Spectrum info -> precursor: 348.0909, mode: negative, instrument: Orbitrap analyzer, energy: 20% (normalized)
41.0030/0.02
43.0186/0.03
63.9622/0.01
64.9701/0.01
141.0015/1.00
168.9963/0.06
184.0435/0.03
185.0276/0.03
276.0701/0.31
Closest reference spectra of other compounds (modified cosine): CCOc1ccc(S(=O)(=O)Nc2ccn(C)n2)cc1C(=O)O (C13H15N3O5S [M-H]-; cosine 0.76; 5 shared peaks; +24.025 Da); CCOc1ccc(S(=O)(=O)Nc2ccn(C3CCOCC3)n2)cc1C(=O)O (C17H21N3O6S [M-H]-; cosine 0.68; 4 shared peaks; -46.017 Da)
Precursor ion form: [M-H]-
Molecular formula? C17H19NO5S
Key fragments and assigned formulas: 276.0701 C14H14NO3S-; 184.0435 C8H10NO2S-; 168.9963 C7H5O3S-; 141.0015 C6H5O2S-; 43.0186 C2H3O-
Assigned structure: c1cc(S(=O)(=O)N(C)Cc2ccccc2)cc(C(=O)O)c1OCC
